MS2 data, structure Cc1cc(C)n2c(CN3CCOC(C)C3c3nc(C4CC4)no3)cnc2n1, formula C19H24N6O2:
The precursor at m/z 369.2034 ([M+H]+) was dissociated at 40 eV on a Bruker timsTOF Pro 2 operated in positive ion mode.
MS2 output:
222.1245=9
162.1004=2
160.0879=100
155.0819=2
148.0880=36
112.0766=8
95.0611=11
